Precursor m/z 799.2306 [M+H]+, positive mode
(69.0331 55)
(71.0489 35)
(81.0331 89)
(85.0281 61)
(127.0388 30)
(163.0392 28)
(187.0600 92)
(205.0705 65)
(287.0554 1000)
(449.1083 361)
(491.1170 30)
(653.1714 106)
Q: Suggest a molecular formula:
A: C35H42O21
Q: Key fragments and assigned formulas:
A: 653.1714 C29H33O17+, 449.1083 C21H21O11+, 287.0554 C15H11O6+, 205.0705 C8H13O6+, 187.0600 C8H11O5+, 85.0281 C4H5O2+, 81.0331 C5H5O+, 69.0331 C4H5O+
Q: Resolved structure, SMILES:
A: CC(=O)OCC1OC(Oc2c(-c3ccc(O)cc3)oc3cc(OC4OC(CO)C(O)C(O)C4O)cc(O)c3c2=O)C(OC2OC(C)C(O)C(O)C2O)C(O)C1O
Q: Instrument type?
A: Orbitrap ID-X
Q: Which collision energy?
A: merged NCE 15/20/60
